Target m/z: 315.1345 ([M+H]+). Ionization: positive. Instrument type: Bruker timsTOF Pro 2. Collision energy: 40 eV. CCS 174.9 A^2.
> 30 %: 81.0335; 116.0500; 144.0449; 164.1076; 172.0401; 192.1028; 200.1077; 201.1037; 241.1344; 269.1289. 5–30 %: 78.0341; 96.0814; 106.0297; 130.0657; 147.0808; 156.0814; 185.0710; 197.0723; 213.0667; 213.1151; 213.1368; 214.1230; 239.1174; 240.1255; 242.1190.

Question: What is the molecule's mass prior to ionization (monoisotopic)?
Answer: 314.1267
Question: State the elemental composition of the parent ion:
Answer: C17H19N2O4+
Question: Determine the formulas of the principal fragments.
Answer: 241.1344 C15H17N2O+; 164.1076 C10H14NO+; 81.0335 C5H5O+
Question: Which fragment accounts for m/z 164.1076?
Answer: C10H14NO+
Question: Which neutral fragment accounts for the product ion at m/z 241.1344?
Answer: C2H2O3
Question: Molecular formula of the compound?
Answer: C17H18N2O4
Question: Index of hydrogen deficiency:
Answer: 10
Question: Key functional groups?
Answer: carboxylic acid, amide, pyridine, furan
Question: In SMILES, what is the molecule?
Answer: C(=O)(c1ccc(C(=O)O)nc1)N1CCCCCC1c1ccco1
